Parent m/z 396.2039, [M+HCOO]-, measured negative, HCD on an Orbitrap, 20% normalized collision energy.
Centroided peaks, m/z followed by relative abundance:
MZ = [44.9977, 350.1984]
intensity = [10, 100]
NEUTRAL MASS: 351.2059
FORMULA: C20H25N5O
FRAGMENTS: 350.1984 C20H24N5O-
SMILES: Cc1n[nH]c(C)c1C1CCCN1C(=O)NCCc1c[nH]c2ccccc12
